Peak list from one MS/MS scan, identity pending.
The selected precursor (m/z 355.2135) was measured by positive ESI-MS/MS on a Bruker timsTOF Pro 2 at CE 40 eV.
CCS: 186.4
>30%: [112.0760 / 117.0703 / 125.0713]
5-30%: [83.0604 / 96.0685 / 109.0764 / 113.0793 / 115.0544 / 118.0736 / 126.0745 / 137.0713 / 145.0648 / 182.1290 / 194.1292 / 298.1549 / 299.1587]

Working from [M+H]+: M = 355.2135 - 1.0073 = 354.2062 Da.
With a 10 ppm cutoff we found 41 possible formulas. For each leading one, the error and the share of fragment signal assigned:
C17H27FN4O3 -1.4 ppm, 88%
C20H26N4O2 +1.8 ppm, 95%
C18H31N2O3P -2.8 ppm, 81%
C13H23FN10O +6.2 ppm, 92%
C17H30N4O2S -7.7 ppm, 88%
best_formula=C20H26N4O2 ppm_error=+1.8 rdbe=10
What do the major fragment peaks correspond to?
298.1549 C17H20N3O2+, loss of C3H7N
182.1290 C9H16N3O+, loss of C11H11NO
125.0713 C6H9N2O+, loss of C14H18N2O
117.0703 C9H9+, loss of C11H18N4O2
112.0760 C6H10NO+, loss of C14H17N3O
Fragment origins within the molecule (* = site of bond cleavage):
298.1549 *OC(CNC(=O)C1(c2ccccc2)CC1)C(*)c1cncn1C
182.1290 *C1OCCN(C)C1c1cncn1C
125.0713 *NCC1OCCN(C)C1*
117.0703 *C1(c2ccccc2)CC1
Output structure CN1CCOC(CNC(=O)C2(c3ccccc3)CC2)C1c1cncn1C, formula C20H26N4O2.
